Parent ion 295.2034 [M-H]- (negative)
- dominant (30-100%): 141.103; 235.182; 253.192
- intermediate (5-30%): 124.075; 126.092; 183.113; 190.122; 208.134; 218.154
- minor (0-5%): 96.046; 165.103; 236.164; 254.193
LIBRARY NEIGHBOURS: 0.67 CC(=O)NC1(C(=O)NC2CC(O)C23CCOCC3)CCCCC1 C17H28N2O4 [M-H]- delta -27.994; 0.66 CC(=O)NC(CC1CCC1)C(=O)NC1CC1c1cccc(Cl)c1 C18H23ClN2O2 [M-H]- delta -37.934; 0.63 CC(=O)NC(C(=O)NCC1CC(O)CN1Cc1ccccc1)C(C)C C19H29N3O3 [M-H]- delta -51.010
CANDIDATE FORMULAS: C9H28N8OS (0.0 ppm), C16H28N2O3 (+2.3 ppm), C16H28F4 (-6.9 ppm), C9H25FN8O2 (+7.5 ppm), C16H31ClF2 (+8.2 ppm); 11 CHNOPSFCl formulas within 10 ppm
FORMULA: C16H28N2O3
PRECURSOR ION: C16H27N2O3-
FRAGMENTS: 253.192 C14H25N2O2-, 235.182 C14H23N2O-, 208.134 C12H18NO2-, 190.122 C12H16NO-, 141.103 C7H13N2O-
RDBE: 4
SMILES: CC(=O)NC(CC1CCC1)C(=O)NC1CCC(CO)CC1
INSTRUMENT: Bruker timsTOF Pro 2
COLLISION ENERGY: 40 eV
CCS: 180.8
